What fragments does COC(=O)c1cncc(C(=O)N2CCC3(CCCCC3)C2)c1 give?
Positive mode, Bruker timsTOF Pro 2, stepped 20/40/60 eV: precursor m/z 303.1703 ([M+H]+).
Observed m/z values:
303.1722 100
166.0510 42
138.1288 30
138.0560 3
136.0403 3
108.0455 10
106.0298 3
78.0354 3
